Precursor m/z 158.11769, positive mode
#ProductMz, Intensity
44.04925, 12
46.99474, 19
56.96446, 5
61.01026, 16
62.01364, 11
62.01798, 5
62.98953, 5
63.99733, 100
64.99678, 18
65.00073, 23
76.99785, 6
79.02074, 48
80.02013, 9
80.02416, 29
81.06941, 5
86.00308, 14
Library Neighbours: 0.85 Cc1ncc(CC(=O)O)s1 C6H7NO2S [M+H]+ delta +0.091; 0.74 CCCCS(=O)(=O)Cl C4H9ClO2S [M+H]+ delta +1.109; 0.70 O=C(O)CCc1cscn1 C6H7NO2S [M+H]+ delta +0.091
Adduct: [M+H]+
Candidate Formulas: C8H15NO2 (+0.9 ppm)
Formula: C8H15NO2
Instrument: Orbitrap ID-X
Collision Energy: NCE 60%
